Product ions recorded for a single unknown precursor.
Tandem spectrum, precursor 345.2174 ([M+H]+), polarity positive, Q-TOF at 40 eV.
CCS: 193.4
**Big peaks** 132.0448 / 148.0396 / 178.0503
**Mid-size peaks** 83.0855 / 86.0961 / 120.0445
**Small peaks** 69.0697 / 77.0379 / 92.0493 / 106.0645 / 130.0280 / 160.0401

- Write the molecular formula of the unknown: C20H28N2O3
- SMILES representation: O=C(COC1CCCCC1)Nc1ccccc1C(=O)NC1CCCC1
- Record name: 2-[2-(cyclohexyloxy)acetamido]-N-cyclopentylbenzamide
